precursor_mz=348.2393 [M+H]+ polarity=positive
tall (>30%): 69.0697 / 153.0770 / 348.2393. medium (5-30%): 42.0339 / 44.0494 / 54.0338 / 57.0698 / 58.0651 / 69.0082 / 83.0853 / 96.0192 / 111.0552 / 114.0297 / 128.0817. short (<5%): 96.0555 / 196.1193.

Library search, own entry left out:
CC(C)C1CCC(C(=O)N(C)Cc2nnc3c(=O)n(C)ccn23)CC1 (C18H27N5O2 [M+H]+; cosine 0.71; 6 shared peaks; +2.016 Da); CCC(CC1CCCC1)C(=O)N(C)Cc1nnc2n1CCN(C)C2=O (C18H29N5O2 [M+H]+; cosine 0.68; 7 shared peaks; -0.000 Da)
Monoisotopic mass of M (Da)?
347.2321
Formula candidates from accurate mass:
C18H29N5O2 (-0.3 ppm), C17H33NO6 (+3.6 ppm), C15H30FN5O3 (-3.6 ppm); 6 CHNOPSFCl formulas within 5 ppm
Best-fit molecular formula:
C18H29N5O2
Key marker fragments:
57.0698 = butyl cation
What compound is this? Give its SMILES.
CN(Cc1nnc2n1CCN(C)C2=O)C(=O)CC1CCC(C)(C)CC1
Instrument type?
Orbitrap ID-X, MSn scans merged into one pseudo-MS2
Which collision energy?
NCE 20/40/60 merged
